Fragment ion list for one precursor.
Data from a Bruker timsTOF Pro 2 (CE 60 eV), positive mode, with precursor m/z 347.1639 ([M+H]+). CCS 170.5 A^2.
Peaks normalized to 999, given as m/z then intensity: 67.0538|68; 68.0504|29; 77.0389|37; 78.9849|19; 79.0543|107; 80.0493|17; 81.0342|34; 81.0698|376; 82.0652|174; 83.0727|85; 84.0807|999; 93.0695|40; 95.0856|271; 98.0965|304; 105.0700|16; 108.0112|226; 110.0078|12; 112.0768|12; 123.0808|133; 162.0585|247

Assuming [M+H]+, what neutral mass results? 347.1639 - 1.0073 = 346.1566 Da.
Accurate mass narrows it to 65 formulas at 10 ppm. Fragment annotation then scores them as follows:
C13H20F2N6O3 +0.4 ppm, 99%
C15H26N2O5S +1.1 ppm, 100%
C14H24FN4O3P -1.1 ppm, 100%
C13H23FN6O2S -6.1 ppm, 100%
C15H26N2O5S and C14H24FN4O3P explain the fragments about equally well. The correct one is C15H26N2O5S (+1.1 ppm, RDBE 4).
Formulas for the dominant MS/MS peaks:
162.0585 C6H12NO2S+, loss of C9H15NO3
98.0965 C6H12N+, loss of C9H15NO5S
95.0856 C7H11+, loss of C8H16N2O5S
84.0807 C5H10N+, loss of C10H17NO5S; tetrahydropyridinium (piperidine type)
81.0698 C6H9+, loss of C9H18N2O5S
Fragmentation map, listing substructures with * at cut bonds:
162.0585 *C1CCN(S(C)(=O)=O)CC1
98.0965 *NC1(*)CCCCC1
95.0856 *CC1(*)CCCCC1
84.0807 *C1CCN(*)CC1
The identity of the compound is C1(C(=O)NC2(CC(=O)O)CCCCC2)CCN(S(C)(=O)=O)CC1, formula C15H26N2O5S.
